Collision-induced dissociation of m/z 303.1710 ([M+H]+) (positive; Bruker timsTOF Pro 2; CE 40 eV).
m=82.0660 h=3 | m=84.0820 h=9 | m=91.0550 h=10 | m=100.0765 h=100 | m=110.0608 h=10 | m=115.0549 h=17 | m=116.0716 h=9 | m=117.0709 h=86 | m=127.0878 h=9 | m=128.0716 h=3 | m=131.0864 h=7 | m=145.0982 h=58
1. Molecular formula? C17H22N2O3
2. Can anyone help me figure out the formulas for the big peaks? 145.0982 C6H13N2O2+; 117.0709 C9H9+; 115.0549 C9H7+; 110.0608 C6H8NO+; 100.0765 C5H10NO+
3. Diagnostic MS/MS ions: 91.0550 = benzyl/tropylium; 84.0820 = tetrahydropyridinium (piperidine type)
4. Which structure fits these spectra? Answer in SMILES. NC(=O)C1(O)CCCN(C(=O)CCC=Cc2ccccc2)C1
